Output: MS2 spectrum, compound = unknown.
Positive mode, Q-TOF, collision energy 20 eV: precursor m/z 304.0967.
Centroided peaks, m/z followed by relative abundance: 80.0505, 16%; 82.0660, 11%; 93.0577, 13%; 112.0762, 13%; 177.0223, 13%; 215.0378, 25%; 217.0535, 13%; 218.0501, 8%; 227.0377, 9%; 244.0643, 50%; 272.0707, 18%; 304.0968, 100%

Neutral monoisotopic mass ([M+H]+): 304.0967 - 1.0073 = 303.0894 Da
Formula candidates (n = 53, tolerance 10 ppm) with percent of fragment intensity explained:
C9H11F2N7O3 +0.9 ppm, 100%
C11H17N3O5S +1.8 ppm, 100%
C14H14ClN5O +2.4 ppm, 100%
C12H13N7OS -2.7 ppm, 100%
C13H14N5O2P +3.0 ppm, 100%
Both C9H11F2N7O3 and C14H14ClN5O rationalize the MS/MS pattern to the same extent, and the correct formula is C14H14ClN5O (+2.4 ppm, RDBE 10).
Interpreting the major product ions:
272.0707 C13H11ClN5+, loss of methanol (CH4O)
218.0501 C11H9ClN3+, loss of C3H6N2O
217.0535 C12H10ClN2+, loss of C2H5N3O
215.0378 C12H8ClN2+, loss of C2H7N3O
177.0223 C9H6ClN2+, loss of C5H9N3O
82.0660 C5H8N+, loss of C9H7ClN4O
80.0505 C5H6N+, loss of C9H9ClN4O
Parts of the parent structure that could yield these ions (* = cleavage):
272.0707 *C1CN(c2ccc(C#N)c(Cl)c2)CC1c1c[nH]nn1
177.0223 *CN(C*)c1ccc(C#N)c(Cl)c1
Hit: 2-chloro-4-[(3S,4S)-3-methoxy-4-(1H-1,2,3-triazol-4-yl)pyrrolidin-1-yl]benzonitrile, C14H14ClN5O, COC1CN(c2ccc(C#N)c(Cl)c2)CC1c1c[nH]nn1
